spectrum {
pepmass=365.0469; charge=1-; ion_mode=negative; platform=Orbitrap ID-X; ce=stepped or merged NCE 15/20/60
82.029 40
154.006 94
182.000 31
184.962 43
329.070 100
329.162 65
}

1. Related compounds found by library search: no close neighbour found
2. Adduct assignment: [M+Cl]-
3. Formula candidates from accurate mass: C11H18F3N2O2PS (-1.1 ppm), C17H15ClN2O3 (+1.1 ppm), C12H18ClF3N2OS (-1.7 ppm), C11H16F2O9 (+3.8 ppm); 39 CHNOPSFCl formulas within 5 ppm
4. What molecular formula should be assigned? C17H15ClN2O3
5. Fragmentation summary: 329.070 C17H14ClN2O3-; 82.029 C4H4NO-
6. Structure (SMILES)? CC(NC(=O)Cn1c(=O)oc2ccc(Cl)cc21)c1ccccc1
